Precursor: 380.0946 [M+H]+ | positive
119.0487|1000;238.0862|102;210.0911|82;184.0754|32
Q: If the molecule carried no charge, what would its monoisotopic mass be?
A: 379.0878
Q: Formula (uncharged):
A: C21H17NO4S
Q: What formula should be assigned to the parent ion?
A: C21H18NO4S+
Q: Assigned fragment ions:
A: 238.0862 C15H12NO2+; 210.0911 C14H12NO+; 119.0487 C8H7O+
Q: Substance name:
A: 2-oxo-2-(2-thienyl)ethyl 3-[(4-methylbenzoyl)amino]benzoate
Q: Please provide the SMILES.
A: Cc1ccc(C(=O)Nc2cccc(C(=O)OCC(=O)c3cccs3)c2)cc1
Q: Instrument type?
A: Orbitrap ID-X
Q: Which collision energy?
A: NCE 60
